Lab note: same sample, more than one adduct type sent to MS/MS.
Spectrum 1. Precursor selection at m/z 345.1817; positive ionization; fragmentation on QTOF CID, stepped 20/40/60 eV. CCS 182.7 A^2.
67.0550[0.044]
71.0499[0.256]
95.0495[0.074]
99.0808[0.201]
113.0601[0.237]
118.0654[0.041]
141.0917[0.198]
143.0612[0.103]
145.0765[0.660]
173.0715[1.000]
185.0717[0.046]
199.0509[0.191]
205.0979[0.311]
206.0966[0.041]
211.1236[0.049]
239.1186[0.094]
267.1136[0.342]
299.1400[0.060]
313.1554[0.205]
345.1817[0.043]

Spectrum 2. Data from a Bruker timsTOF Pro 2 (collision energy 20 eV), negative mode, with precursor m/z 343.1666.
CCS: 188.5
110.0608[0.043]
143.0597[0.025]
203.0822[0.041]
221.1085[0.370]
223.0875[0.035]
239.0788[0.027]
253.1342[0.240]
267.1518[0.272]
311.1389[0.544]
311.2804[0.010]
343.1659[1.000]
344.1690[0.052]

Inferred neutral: 344.1744 from 345.1817 as [M+H]+; 344.1739 from 343.1666 as [M-H]-
Formula	C19H24N2O4
Fragments	from the [M+H]+ precursor, 267.1136 C16H15N2O2+; 205.0979 C11H13N2O2+; 173.0715 C10H9N2O+; 145.0765 C9H9N2+; 71.0499 C4H7O+
Smiles	CCOC1CC(CC(=O)Nc2c(C(=O)OC)n(C)c3ccccc23)C1
